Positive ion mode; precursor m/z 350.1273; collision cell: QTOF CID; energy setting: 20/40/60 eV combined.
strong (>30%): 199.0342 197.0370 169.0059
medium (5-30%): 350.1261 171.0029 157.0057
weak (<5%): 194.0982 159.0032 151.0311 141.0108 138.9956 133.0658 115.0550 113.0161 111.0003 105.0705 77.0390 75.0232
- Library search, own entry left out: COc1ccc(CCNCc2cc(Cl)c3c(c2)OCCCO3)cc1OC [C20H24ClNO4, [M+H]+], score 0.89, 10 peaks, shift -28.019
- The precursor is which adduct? [M+H]+
- Monoisotopic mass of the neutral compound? 349.1193
- Candidate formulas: C10H26Cl2N5O2P (-0.3 ppm), C17H20ClN3O3 (+2.0 ppm), C8H25ClN7O2PS (-4.7 ppm), C13H26Cl2FNO4 (-6.5 ppm), C15H19ClF3N3O (+9.0 ppm); 81 CHNOPSFCl formulas within 10 ppm
- Molecular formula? C17H20ClN3O3
- Indicative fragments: 77.0390 = phenyl
- Enter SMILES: OC1CC(NCc2cc(Cl)c3c(c2)OCCCO3)C1n1cccn1
